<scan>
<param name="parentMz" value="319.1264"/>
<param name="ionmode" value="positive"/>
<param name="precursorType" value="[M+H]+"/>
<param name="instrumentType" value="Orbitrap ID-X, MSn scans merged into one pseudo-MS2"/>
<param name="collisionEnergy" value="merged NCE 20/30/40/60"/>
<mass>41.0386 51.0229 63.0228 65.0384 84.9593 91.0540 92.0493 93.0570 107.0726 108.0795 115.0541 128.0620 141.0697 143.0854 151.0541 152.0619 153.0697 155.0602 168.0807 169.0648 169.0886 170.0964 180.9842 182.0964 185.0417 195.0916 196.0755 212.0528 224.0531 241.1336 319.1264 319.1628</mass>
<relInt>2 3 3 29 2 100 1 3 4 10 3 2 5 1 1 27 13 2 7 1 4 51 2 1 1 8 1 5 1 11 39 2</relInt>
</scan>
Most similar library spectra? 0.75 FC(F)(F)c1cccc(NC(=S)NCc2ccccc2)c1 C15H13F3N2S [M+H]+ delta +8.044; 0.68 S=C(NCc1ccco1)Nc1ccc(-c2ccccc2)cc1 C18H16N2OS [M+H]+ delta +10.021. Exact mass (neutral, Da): 318.1191. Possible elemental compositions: C20H18N2S (+0.2 ppm), C9H23FN4O3S2 (-1.4 ppm), C11H24ClFN2O3S (+3.5 ppm), C17H16F2N2O2 (+3.6 ppm); 28 CHNOPSFCl formulas within 5 ppm. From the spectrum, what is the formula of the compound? C20H18N2S. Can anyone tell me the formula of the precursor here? C20H19N2S+. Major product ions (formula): 170.0964 C12H12N+, 168.0807 C12H10N+, 153.0697 C12H9+, 152.0619 C12H8+, 91.0540 C7H7+. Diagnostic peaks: 91.0540 = benzyl/tropylium. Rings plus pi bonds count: 13. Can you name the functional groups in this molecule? aniline nitrogen, benzene ring. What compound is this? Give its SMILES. S=C(NCc1ccccc1)Nc1ccc(-c2ccccc2)cc1.
